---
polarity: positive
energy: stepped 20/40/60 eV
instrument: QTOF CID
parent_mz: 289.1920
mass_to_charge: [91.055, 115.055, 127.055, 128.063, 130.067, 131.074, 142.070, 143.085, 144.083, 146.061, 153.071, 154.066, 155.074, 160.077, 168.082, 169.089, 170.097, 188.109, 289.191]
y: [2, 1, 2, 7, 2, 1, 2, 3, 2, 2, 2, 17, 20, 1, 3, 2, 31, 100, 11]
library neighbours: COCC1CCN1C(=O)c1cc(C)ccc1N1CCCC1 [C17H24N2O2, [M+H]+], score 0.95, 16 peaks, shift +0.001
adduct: [M+H]+
formula: C17H24N2O2
smiles: CCOC1CN(C(=O)c2cc(C)ccc2N2CCCC2)C1
